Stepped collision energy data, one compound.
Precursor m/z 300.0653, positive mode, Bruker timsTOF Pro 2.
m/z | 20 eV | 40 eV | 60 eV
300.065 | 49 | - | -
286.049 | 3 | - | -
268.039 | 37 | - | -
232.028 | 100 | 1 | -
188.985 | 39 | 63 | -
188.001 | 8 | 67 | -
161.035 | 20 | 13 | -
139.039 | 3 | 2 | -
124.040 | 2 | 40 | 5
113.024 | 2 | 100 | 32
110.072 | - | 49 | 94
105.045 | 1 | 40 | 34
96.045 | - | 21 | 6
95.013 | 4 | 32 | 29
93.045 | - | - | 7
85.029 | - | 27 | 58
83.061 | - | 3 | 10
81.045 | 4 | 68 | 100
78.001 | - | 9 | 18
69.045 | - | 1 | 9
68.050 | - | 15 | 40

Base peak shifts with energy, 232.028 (C8H10NO5S+) first, then 81.045 (C4H5N2+) at the top of the ramp.
ADDUCT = [M+H]+
FRAGMENTS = 268.039 C10H10N3O4S+; 232.028 C8H10NO5S+; 188.985 C6H5O5S+; 188.001 C6H6NO4S+; 113.024 C5H5O3+; 110.072 C5H8N3+; 95.013 C5H3O2+; 85.029 C4H5O2+
FORMULA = C11H13N3O5S
SMILES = COC(=O)c1ccc(S(=O)(=O)N(C)Cc2cn[nH]c2)o1
